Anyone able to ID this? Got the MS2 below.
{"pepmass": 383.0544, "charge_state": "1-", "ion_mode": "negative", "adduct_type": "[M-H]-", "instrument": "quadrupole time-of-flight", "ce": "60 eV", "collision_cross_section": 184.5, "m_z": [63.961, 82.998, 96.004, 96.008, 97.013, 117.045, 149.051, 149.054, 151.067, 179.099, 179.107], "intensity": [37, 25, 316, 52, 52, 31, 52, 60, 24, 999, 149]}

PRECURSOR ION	C16H16FN2O4S2-
FORMULA	C16H17FN2O4S2
GROUPS	carboxylic acid; aniline nitrogen; sulfonamide; benzene ring; pyrrolidine; thiophene; aryl fluoride
SMILES	Cc1sc(C(=O)O)cc1S(=O)(=O)Nc1cc(F)cc(N2CCCC2)c1
